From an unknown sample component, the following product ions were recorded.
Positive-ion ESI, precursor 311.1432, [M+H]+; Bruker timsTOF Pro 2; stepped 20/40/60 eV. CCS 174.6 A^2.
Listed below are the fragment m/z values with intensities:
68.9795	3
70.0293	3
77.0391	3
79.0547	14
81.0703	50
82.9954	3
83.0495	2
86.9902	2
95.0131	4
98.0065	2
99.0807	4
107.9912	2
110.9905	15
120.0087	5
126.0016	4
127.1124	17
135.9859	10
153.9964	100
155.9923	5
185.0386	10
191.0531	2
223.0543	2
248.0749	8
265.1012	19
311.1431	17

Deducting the [M+H]+ adduct from the precursor gives 311.1432 - 1.0073 = 310.1359 Da.
Candidates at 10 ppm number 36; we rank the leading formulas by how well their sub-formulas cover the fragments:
C15H22N2O3S +2.6 ppm, 98%
C10H23ClN6OS +5.4 ppm, 86%
C12H20F2N2O5 +6.1 ppm, 77%
C9H23N6O2PS +5.9 ppm, 60%
C8H19FN8O2S +7.6 ppm, 58%
Top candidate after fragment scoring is C15H22N2O3S at +2.6 ppm with RDBE 6.
Given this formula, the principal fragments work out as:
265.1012 C13H17N2O2S+, loss of ethanol (C2H6O)
153.9964 C6H4NO2S+, loss of C9H19NO
135.9859 C6H2NOS+, loss of C9H21NO2
127.1124 C8H15O+, loss of C7H8N2O2S
110.9905 C5H3OS+, loss of C10H20N2O2
81.0703 C6H9+, loss of C9H14N2O3S
79.0547 C6H7+, loss of C9H16N2O3S
Rough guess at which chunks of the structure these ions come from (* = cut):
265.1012 *C1CC(N(C)C(=O)c2cc(C(N)=O)cs2)C1(C)C
153.9964 *C(=O)c1cc(C(N)=O)cs1
135.9859 *c1csc(C(=O)N(*)C)c1
127.1124 *C1CC(OCC)C1(C)C
Conclusion: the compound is CCOC1CC(N(C)C(=O)c2cc(C(N)=O)cs2)C1(C)C, formula C15H22N2O3S.
Some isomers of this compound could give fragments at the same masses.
